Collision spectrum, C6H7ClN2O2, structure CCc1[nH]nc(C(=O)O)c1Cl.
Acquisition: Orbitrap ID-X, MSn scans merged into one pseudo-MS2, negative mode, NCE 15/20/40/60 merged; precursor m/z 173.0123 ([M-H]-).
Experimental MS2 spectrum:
1) mass_to_charge=73.9801; h=7
2) mass_to_charge=113.9988; h=35; ann=C4H3ClN2-
3) mass_to_charge=129.0223; h=100; ann=C5H6ClN2-
